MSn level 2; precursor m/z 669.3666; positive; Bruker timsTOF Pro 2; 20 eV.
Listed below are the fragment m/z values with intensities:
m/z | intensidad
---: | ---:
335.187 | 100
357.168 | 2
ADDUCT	[2M+H]+
NEUTRAL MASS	334.1794
FORMULA	C20H22N4O
FRAGMENTS	335.187 C20H23N4O+
